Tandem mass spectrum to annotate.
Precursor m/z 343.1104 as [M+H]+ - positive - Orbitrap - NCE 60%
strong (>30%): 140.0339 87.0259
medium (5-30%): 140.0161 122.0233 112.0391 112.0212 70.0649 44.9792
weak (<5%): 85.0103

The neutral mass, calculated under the [M+H]+ assumption, is 343.1104 - 1.0073 = 342.1031 Da.
At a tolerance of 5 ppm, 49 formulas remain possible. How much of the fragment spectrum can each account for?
C12H19N6O2PS +1.0 ppm, 78%
C16H20F2N2S2 -1.4 ppm, 79%
C13H18F4N2O2S +1.8 ppm, 100%
C18H18N2O3S -2.0 ppm, 100%
C9H20FN6O3PS -2.3 ppm, 100%
Parsimony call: C18H18N2O3S (-2.0 ppm, RDBE 11) beats C13H18F4N2O2S, which covers the fragments equally but needs more heteroatom kinds.
Given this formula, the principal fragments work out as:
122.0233 C6H4NO2+, loss of C12H15NOS
87.0259 C4H7S+, loss of C14H12N2O3
85.0103 C4H5S+, loss of C14H14N2O3
44.9792 CHS+, loss of C17H18N2O3
The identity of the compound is CC(=O)c1cccc(NC(=O)c2cccnc2OC2CCSC2)c1, formula C18H18N2O3S.
